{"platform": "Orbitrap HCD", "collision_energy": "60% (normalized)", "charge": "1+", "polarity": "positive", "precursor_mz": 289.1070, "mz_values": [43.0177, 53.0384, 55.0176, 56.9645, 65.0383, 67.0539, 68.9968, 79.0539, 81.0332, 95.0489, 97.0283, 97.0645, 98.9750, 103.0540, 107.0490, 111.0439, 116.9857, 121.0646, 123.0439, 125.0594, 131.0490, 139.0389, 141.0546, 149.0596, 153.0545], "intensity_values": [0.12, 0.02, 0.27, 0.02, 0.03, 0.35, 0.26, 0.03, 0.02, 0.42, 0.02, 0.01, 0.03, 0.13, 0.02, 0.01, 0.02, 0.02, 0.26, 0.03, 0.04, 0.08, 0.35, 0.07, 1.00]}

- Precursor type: [M+H]+
- Determine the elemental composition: C16H16O5
- Translate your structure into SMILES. COc1cc(O)cc(O)c1CCC(=O)c1ccc(O)cc1
- Chemical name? Loureirin D
